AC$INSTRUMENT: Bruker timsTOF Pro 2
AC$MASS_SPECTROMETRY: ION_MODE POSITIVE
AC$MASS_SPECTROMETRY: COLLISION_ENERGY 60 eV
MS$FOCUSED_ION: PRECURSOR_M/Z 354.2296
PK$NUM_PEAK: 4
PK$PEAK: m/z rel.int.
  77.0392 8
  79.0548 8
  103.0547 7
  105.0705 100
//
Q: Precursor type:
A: [M+H]+
Q: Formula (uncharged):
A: C20H27N5O
Q: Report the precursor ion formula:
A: C20H28N5O+
Q: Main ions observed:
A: 105.0705 C8H9+; 79.0548 C6H7+; 77.0392 C6H5+
Q: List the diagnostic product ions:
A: 77.0392 = phenyl
Q: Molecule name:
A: 2-cyclopentyl-2-(2-methylphenyl)-1-[4-(2H-1,2,3,4-tetrazol-5-yl)piperidin-1-yl]ethan-1-one
Q: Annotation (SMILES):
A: Cc1ccccc1C(C(=O)N1CCC(c2nn[nH]n2)CC1)C1CCCC1
